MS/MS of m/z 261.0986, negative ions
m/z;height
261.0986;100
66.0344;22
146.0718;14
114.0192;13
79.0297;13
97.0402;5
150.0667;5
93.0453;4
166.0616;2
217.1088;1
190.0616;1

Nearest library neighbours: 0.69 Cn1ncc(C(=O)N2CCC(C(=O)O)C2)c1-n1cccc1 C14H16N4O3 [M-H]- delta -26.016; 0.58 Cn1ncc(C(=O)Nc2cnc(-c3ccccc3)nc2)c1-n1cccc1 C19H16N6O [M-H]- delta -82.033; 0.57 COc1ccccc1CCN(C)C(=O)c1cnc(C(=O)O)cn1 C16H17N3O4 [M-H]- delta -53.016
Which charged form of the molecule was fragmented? [M-H]-
Neutral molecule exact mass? 262.1066
Possible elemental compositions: C9H18ClF3N2O (-0.4 ppm), C12H14N4O3 (-2.7 ppm), C12H17ClF2N2 (+4.0 ppm); 9 CHNOPSFCl formulas within 5 ppm
What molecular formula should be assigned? C12H14N4O3
Main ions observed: 150.0667 C7H8N3O-, 146.0718 C8H8N3-, 114.0192 C4H4NO3-, 79.0297 C4H3N2-, 66.0344 C4H4N-
Any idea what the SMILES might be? CC(NC(=O)c1cnn(C)c1-n1cccc1)C(=O)O
Which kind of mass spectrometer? Orbitrap ID-X
Energy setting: 20% (normalized)
